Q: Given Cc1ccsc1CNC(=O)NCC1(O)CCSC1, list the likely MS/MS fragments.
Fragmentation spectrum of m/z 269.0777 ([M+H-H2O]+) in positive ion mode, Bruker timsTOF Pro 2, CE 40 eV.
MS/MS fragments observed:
111.027 999
67.055 70
77.039 58
99.026 32
97.009 25
